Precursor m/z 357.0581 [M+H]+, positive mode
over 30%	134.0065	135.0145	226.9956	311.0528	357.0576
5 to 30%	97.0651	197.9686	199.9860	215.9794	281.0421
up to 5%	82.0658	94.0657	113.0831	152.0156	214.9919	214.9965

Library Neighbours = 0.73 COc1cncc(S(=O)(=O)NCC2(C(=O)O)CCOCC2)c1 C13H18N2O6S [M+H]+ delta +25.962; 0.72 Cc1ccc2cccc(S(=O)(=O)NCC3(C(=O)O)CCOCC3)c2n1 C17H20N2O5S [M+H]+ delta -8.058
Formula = C14H16N2O5S2
Fragments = 311.0528 C13H15N2O3S2+, 135.0145 C7H5NS+, 134.0065 C7H4NS+
Neutral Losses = CH2O2 (formic acid (or H2O + CO)) to 311.0528
Groups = carboxylic acid, sulfonamide, pyridine, thiophene
Smiles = O=C(O)C1(CNS(=O)(=O)c2cnc3ccsc3c2)CCOCC1
Instrument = Bruker timsTOF Pro 2
Collision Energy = 20/40/60 eV combined
Ccs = 179.9
